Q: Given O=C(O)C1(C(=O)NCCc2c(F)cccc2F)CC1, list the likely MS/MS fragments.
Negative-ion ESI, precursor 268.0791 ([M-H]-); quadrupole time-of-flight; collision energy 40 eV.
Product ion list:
HIGH (> 30 %): m/z 175.056; 133.045; 127.036; 84.045
MID (5–30 %): m/z 147.060; 113.020; 93.013
LOW (≤ 5 %): m/z 134.042
Collision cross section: 162.1
